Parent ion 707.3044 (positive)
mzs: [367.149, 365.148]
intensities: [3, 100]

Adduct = [2M+Na]+
Formula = C19H22N2O4
Instrument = Bruker timsTOF Pro 2
Collision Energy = 40 eV
Ccs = 244.7
